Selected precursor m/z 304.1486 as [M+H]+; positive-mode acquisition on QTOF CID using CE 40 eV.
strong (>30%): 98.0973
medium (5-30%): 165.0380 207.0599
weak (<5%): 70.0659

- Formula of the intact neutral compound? C16H21N3OS
- Putative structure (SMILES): n1nc(CN(C)CC2CC2)oc1-c1cc2c(s1)CCCC2
- Which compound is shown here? (cyclopropylmethyl)(methyl){[5-(4,5,6,7-tetrahydro-1-benzothiophen-2-yl)-1,3,4-oxadiazol-2-yl]methyl}amine
